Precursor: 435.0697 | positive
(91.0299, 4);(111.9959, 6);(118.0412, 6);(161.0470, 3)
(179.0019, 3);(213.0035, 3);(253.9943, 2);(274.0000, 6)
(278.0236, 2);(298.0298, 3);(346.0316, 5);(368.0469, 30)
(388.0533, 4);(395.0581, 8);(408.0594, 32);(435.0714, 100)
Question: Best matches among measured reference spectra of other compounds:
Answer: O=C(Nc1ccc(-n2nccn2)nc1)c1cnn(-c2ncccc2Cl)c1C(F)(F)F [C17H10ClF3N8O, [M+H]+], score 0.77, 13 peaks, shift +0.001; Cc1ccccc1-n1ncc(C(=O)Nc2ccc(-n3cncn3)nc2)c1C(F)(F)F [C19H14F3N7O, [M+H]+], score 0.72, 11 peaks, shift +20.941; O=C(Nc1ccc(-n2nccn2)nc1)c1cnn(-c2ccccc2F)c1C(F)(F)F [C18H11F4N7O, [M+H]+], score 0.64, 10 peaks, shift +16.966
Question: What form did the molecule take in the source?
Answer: [M+H]+
Question: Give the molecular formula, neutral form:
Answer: C17H10ClF3N8O
Question: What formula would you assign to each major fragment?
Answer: 395.0581 C17H9ClFN8O+, 346.0316 C15H7ClF2N5O+, 274.0000 C10H4ClF3N3O+
Question: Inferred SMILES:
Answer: O=C(Nc1ccc(-n2cncn2)nc1)c1cnn(-c2ncccc2Cl)c1C(F)(F)F
Question: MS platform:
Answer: Bruker timsTOF Pro 2
Question: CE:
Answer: stepped 20/40/60 eV
Question: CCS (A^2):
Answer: 204.5
